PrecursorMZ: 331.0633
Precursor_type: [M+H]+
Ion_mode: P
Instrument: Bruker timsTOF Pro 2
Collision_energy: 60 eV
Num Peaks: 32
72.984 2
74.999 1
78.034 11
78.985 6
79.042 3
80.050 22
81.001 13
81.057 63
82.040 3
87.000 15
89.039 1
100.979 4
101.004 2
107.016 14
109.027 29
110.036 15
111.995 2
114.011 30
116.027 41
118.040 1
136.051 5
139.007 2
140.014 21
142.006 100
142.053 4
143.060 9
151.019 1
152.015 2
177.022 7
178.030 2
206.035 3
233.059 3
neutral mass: 330.0553
formula: C12H15ClN4O3S
rdbe: 7
groups: amide; pyrazole; aryl chloride
smiles: Cn1cc(Cl)cc1C(=O)Nc1ccn(CCS(C)(=O)=O)n1
